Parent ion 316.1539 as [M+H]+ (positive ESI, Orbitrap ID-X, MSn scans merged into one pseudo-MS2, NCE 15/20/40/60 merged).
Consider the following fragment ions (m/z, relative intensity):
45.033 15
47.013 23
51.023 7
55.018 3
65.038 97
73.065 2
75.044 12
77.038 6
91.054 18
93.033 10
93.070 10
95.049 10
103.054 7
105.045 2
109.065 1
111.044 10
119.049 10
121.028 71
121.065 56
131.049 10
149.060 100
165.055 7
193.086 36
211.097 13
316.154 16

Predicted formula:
C18H21NO4
Predicted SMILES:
CCOCCOc1ccccc1C(=O)Nc1ccccc1OC
